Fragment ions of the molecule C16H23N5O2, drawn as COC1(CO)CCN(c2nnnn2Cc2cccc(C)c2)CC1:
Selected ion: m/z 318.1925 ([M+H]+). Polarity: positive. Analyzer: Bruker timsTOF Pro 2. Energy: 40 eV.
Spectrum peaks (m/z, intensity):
tall | 105.0704 [C8H9+]
medium | 77.0392 [C6H5+], 79.0549 [C6H7+], 103.0551 [C8H7+]
short | 145.0770
Ion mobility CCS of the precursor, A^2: 173.8
